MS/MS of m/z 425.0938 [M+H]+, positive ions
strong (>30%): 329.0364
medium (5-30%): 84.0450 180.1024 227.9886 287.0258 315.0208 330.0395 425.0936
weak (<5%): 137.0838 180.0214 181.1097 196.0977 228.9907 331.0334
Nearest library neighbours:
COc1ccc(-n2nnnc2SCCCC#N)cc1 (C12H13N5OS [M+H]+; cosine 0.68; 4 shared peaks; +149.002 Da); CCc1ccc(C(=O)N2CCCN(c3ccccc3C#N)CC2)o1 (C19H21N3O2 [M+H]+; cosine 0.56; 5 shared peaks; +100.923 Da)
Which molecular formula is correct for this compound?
C19H21ClN2O5S
Precursor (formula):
C19H22ClN2O5S+
Write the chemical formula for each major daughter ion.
329.0364 C13H14ClN2O4S+, 315.0208 C12H12ClN2O4S+, 227.9886 C9H7ClNO2S+, 180.1024 C10H14NO2+, 84.0450 C4H6NO+
Structure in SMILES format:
c1cc(CC)oc1C1COCCN1S(=O)(=O)c1cc2c(cc1Cl)CCC(=O)N2
Instrument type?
Bruker timsTOF Pro 2
Energy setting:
20 eV
CCS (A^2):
196.4
